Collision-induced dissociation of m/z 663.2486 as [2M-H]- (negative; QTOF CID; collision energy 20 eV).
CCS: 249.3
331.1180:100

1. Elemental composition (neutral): C19H16N4O2
